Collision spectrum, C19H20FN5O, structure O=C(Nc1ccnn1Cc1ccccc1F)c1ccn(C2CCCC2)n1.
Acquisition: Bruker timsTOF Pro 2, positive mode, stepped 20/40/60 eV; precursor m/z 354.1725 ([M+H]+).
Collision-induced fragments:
**s, 30-100%** 95.025 [C4H3N2O+]	109.045 [C7H6F+]	163.087 [C9H11N2O+]	354.173 [C19H21FN5O+]
**m, 5-30%** 83.030	203.062 [C11H8FN2O+]	271.125	336.163 [C19H19FN5+]
